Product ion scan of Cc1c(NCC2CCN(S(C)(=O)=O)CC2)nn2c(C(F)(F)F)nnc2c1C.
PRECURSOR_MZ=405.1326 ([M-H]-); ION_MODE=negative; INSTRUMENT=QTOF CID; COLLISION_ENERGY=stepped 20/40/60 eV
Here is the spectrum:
ProductMz,Int.
93.997,4
188.044,22
213.039,2
214.047,7
215.055,23
230.066,22
327.156,38
405.133,100
